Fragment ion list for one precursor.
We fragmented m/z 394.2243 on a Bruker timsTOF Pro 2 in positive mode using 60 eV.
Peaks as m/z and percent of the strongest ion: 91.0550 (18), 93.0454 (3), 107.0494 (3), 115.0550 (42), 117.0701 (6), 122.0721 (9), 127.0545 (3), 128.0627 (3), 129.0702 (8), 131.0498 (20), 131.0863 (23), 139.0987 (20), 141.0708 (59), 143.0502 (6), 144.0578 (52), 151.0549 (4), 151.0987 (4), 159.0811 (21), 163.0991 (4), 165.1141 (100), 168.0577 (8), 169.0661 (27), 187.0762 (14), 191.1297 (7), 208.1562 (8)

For [M+H]+ the neutral molecule weighs 394.2243 - 1.0073 = 393.2170.
44 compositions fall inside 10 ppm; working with C22H27N5O2 (+1.4 ppm; RDBE 12).
Assigned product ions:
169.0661 C12H9O+, loss of C10H19N5O
165.1141 C8H13N4+, loss of C14H15NO2
144.0578 C8H6N3+, loss of C14H22N2O2
141.0708 C11H9+, loss of C11H19N5O2
115.0550 C9H7+, loss of C13H21N5O2
Candidate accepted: C1CN(C(=O)C2CC23CCOc2ccccc23)CCN1c1ccnc(N(C)C)n1, C22H27N5O2.
